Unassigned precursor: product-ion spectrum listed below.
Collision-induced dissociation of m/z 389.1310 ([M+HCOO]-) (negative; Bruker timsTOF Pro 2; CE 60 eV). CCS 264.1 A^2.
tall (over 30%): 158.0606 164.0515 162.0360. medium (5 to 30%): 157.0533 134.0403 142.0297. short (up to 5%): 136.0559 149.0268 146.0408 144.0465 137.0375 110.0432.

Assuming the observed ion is [M+HCOO]-, M is 389.1310 - 44.9982 = 344.1328 Da.
71 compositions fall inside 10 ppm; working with C19H18F2N2O2 (-2.4 ppm; RDBE 11).
Peak-by-peak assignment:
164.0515 C9H7FNO-, loss of C11H12FNO3
162.0360 C9H5FNO-, loss of C11H14FNO3
158.0606 C10H8NO-, loss of C10H11F2NO3
157.0533 C10H7NO-, loss of C10H12F2NO3
134.0403 C8H5FN-, loss of C12H14FNO4
On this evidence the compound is 3-(2,4-difluorophenyl)-N-[1-(2-oxo-2,3-dihydro-1H-indol-5-yl)ethyl]propanamide (C19H18F2N2O2), SMILES CC(NC(=O)CCc1ccc(F)cc1F)c1ccc2c(c1)CC(=O)N2.
